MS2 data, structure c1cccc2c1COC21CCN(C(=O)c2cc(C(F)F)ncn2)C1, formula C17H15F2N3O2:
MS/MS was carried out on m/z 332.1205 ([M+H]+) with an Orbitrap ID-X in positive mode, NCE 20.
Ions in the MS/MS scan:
big peaks [>30%]: 131.0855	157.0885	159.0804	186.0474	314.1103 | mid-size peaks [5-30%]: 129.0698	141.0698	332.1206
